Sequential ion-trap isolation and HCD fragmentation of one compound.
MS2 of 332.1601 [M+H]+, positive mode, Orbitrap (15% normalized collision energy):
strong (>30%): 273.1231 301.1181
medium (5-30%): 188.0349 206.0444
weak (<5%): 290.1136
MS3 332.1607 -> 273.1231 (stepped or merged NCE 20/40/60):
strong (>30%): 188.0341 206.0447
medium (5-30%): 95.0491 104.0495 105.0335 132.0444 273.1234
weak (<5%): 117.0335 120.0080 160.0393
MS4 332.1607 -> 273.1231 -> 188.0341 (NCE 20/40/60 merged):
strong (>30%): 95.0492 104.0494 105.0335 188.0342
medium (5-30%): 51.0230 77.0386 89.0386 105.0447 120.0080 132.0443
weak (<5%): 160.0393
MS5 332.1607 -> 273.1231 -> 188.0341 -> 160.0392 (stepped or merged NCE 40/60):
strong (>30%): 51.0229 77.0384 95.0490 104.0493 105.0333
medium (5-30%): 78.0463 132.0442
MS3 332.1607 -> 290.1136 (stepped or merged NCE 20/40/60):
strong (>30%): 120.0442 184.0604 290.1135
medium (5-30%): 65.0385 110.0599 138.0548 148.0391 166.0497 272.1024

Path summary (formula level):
C17H22N3O4+ -(C2H5NO)-> C15H17N2O3+ -(C5H11N)-> C10H6NO3+ -(CO)-> C9H6NO2+
C17H22N3O4+ -(C3H6)-> C14H16N3O4+
FORMULA: C17H21N3O4
SMILES: c1(-c2ccc(C(=O)NC(CC(C)C)C(=O)NC)c(=O)[nH]2)ccco1
